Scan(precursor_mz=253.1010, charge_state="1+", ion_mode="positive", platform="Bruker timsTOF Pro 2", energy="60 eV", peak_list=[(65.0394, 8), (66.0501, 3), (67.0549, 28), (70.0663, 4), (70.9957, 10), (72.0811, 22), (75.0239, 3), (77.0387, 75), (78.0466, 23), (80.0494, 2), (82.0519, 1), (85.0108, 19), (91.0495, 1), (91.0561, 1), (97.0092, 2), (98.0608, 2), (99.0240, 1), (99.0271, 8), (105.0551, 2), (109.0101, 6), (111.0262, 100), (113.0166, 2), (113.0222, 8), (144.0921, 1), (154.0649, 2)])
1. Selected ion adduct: [M+H-NH3]+
2. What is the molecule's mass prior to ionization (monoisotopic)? 269.1198
3. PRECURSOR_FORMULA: C12H17N2O2S+
4. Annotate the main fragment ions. 111.0262 C6H7S+; 72.0811 C4H10N+; 67.0549 C5H7+
5. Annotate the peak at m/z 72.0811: C4H10N+
6. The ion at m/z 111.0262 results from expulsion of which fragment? C6H10N2O2
7. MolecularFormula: C12H19N3O2S
8. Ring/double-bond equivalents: 5
9. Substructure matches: amide; urea; thiophene
10. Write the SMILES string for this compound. CC(C)(CNC(=O)NCCc1cccs1)C(N)=O
